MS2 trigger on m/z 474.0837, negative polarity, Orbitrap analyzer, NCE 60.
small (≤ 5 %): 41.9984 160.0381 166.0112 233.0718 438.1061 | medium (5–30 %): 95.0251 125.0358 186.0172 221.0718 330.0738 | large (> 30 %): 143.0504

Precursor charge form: [M+Cl]-
What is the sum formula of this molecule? C23H16F3N3O3
Which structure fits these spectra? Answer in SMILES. c1cc2c(C(=O)Nc3cccc(C(F)(F)F)c3)cccc2cc1Oc1cc(CO)ncn1
